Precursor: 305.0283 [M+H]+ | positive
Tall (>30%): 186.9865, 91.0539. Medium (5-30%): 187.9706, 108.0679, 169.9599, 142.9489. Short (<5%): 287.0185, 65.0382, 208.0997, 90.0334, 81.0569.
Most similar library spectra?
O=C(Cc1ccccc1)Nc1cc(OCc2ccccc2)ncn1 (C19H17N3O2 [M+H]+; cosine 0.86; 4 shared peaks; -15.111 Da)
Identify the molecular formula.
C14H13BrN2O
Structure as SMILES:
Cc1nc(NC(=O)Cc2ccccc2)ccc1Br
Which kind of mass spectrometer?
Orbitrap ID-X
Which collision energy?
60% (normalized)
